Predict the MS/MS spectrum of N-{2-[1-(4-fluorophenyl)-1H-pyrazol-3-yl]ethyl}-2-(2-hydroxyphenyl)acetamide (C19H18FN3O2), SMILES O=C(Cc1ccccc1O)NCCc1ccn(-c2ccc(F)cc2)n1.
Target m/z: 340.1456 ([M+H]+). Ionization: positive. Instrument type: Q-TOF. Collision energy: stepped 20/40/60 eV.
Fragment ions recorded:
strong (>30%): 107.0496 [C7H7O+] 189.0829 [C11H10FN2+] 206.1097 [C11H13FN3+]
medium (5-30%): 77.0386 [C6H5+] 79.0544 [C6H7+] 109.0452 [C7H6F+] 122.0405 136.0560 162.0711 322.1358 [C19H17FN3O+]
weak (<5%): 95.0294 [C6H4F+] 115.0545 137.0524 148.0562 161.0607 [C10H9O2+] 174.0593 [C10H7FN2+] 340.1459 [C19H19FN3O2+]
